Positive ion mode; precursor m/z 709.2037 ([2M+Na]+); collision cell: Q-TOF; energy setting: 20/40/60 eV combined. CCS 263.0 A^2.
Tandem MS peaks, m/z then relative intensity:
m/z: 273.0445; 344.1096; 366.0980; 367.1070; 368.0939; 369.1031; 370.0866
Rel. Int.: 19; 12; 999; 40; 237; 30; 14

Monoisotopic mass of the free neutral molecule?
343.1088
What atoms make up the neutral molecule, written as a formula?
C18H18ClN3O2
